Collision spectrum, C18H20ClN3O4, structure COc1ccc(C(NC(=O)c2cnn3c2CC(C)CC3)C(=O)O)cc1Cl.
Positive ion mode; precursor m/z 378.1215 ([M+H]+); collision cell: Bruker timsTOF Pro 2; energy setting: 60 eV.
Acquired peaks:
mz:81.045 I:55
mz:95.061 I:26
mz:108.057 I:64
mz:121.040 I:51
mz:128.003 I:28
mz:137.108 I:45
mz:143.026 I:48
mz:149.024 I:32
mz:163.087 I:100
mz:164.047 I:31
mz:170.037 I:34
mz:171.021 I:28
CCS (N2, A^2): 199.3
